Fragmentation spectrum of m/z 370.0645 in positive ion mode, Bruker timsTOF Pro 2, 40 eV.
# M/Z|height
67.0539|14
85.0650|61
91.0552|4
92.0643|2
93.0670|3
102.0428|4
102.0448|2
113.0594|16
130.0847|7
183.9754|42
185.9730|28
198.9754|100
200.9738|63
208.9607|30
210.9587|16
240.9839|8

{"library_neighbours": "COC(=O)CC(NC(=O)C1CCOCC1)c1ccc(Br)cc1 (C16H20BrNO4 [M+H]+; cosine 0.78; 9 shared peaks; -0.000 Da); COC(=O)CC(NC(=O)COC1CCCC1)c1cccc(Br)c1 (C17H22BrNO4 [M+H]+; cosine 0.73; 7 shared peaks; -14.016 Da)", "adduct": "[M+H]+", "neutral_mass": "369.0576", "formula": "C16H20BrNO4", "fragments": "208.9607 C9H6BrO+, 198.9754 C8H8BrO+, 183.9754 C7H7BrN+, 113.0594 C6H9O2+, 85.0650 C5H9O+", "diagnostic_ions": "91.0552 = benzyl/tropylium", "smiles": "COC(=O)CC(NC(=O)C1CCOCC1)c1cccc(Br)c1"}
